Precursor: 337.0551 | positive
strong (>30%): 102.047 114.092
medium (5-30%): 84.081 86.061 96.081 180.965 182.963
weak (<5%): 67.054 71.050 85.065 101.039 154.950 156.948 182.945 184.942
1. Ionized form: [M+H]+
2. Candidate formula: C15H17BrN2O2
3. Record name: 1-{[5-(2-bromophenyl)-1,3-oxazol-2-yl]methyl}piperidin-3-ol
4. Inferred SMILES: OC1CCCN(Cc2ncc(-c3ccccc3Br)o2)C1
5. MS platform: Bruker timsTOF Pro 2
6. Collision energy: 60 eV
7. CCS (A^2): 171.8
